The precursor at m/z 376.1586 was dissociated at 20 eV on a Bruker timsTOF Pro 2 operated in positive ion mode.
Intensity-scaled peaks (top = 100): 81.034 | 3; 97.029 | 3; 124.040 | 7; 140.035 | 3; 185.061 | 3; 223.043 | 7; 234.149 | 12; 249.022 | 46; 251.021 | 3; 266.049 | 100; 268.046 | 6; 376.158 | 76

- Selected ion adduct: [M+H]+
- Deduce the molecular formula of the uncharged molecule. C20H25NO4S
- Structure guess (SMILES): O=C(NC1CCCCCCC1)c1occc1CS(=O)(=O)c1ccccc1
